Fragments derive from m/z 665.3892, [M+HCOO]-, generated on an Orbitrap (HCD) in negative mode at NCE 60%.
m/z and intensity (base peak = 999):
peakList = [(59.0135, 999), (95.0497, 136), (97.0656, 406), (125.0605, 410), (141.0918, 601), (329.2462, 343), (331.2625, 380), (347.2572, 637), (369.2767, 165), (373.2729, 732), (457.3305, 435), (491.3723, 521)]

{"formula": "C35H56O9", "smiles": "C=C(C)C(O)CCC(C)(O)C1(O)CCC2(C)C1C(OC(C)=O)CC1C3(C)CCC(OC(=O)CC(=O)O)C(C)(C)C3CCC12C"}
